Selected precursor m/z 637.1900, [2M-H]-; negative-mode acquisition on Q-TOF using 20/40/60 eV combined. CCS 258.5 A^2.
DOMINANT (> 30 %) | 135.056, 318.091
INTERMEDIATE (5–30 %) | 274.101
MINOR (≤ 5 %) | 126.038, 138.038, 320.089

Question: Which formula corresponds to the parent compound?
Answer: C15H17N3O3S
Question: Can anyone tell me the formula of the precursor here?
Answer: C30H33N6O6S2-
Question: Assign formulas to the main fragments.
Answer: 135.056 C7H7N2O-; 126.038 C6H8NS-
Question: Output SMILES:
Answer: c1(C(=O)O)ccc(C(=O)NCCc2ncc(CC)s2)nc1C
Question: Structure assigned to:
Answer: 6-{[2-(5-ethyl-1,3-thiazol-2-yl)ethyl]carbamoyl}-2-methylpyridine-3-carboxylic acid
